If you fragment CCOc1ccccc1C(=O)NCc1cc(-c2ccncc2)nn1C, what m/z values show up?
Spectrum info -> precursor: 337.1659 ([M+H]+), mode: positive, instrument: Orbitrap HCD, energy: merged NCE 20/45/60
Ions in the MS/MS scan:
dominant, 30-100% | 337.166 [C19H21N4O2+] 187.098 [C10H11N4+]
intermediate, 5-30% | 215.093 [C11H11N4O+] 175.086
minor, 0-5% | 308.127 [C17H16N4O2+] 291.124 [C17H15N4O+] 217.133 189.113 [C10H13N4+] 188.105 [C10H12N4+] 172.087 [C10H10N3+] 146.060 [C9H8NO+] 84.080
